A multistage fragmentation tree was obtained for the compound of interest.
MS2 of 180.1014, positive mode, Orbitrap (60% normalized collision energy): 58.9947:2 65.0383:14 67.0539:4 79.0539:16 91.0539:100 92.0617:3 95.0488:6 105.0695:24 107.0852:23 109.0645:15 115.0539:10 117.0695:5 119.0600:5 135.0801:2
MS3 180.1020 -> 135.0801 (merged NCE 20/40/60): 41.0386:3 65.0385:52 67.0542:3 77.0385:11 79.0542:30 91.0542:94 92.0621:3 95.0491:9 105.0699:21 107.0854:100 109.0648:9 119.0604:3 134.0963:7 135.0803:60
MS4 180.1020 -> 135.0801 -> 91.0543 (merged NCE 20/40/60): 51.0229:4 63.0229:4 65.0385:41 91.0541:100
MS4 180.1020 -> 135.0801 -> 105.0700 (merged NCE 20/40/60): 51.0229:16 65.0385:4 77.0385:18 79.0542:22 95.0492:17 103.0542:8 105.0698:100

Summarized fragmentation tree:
C10H14NO2+ -(CH3NO)-> C9H11O+ -(C2H4O)-> C7H7+
C10H14NO2+ -(CH3NO)-> C9H11O+ -(CH2O)-> C8H9+
Question: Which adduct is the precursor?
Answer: [M+H]+
Question: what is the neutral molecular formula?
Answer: C10H13NO2
Question: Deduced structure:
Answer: Cc1cc(C)cc(C(N)C(=O)O)c1
